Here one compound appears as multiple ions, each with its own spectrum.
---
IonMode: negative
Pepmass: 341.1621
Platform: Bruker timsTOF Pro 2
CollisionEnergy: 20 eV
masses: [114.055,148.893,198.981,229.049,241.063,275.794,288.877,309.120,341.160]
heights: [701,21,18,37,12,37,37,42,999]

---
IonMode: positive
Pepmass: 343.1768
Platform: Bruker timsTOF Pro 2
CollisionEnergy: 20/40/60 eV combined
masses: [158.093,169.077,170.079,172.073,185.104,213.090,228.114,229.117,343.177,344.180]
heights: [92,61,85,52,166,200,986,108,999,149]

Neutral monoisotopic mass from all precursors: 342.1694 from 341.1621 as [M-H]-; 342.1695 from 343.1768 as [M+H]+.
Based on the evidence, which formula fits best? C18H22N4O3. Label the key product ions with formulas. from the [M-H]- precursor, 114.055 C5H8NO2-. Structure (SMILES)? CCc1c(NC(=O)NC2CC(C(=O)O)C2)cnn1-c1ccccc1C.
